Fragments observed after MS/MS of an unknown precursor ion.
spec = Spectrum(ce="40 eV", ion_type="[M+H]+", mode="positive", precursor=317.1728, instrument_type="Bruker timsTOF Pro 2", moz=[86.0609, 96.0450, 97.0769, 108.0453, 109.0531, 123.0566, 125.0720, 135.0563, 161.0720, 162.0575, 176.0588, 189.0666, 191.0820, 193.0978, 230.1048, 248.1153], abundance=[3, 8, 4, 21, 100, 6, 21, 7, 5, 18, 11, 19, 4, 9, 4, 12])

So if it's [M+H]+, the molecule itself is 317.1728 - 1.0073 = 316.1655 Da.
33 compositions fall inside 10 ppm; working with C15H20N6O2 (+2.4 ppm; RDBE 9).
Fragment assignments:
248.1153 C11H14N5O2+, loss of C4H7N
193.0978 C10H13N2O2+, loss of C5H8N4
189.0666 C10H9N2O2+, loss of C5H12N4
162.0575 C9H8NO2+, loss of C6H13N5
125.0720 C6H9N2O+, loss of C9H12N4O
109.0531 C4H5N4+, loss of C11H16N2O2
108.0453 C6H6NO+, loss of C9H15N5O
Putative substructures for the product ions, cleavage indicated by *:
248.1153 *Oc1ccnc(CNC(=O)c2nnn(C)c2C)c1
125.0720 *NCc1cc(O*)ccn1
108.0453 *Cc1cc(O*)ccn1
Name: 1,5-dimethyl-N-{[4-(pyrrolidin-3-yloxy)pyridin-2-yl]methyl}-1H-1,2,3-triazole-4-carboxamide; Formula: C15H20N6O2; SMILES: C1NCCC1Oc1ccnc(CNC(=O)c2nnn(C)c2C)c1
